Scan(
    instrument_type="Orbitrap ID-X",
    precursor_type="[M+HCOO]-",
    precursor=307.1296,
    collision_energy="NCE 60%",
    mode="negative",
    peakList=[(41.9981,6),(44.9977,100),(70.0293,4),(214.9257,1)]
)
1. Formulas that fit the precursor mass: C14H18N2O3 (-1.3 ppm), C8H19N6O2P (+2.6 ppm), C9H18F4N2O2 (+3.6 ppm), C7H18N8OS (-3.9 ppm); 7 CHNOPSFCl formulas within 5 ppm
2. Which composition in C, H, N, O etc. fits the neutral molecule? C14H18N2O3
3. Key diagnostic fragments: 41.9981 = cyanate
4. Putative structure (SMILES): c1(CNC(=O)C2CCC(=O)NC2)cccc(OC)c1
